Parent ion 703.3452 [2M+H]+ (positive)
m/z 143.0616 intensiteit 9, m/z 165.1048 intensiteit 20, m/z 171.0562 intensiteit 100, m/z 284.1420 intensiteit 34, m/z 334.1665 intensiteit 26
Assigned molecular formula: C19H21N5O2. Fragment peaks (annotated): 334.1665 C19H20N5O+; 171.0562 C10H7N2O+; 143.0616 C9H7N2+. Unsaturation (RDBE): 12. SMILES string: O=C(NC1CC(Cn2cccn2)CC1O)c1cccc(-c2ccn[nH]2)c1. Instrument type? Bruker timsTOF Pro 2. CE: 60 eV. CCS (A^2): 274.5.
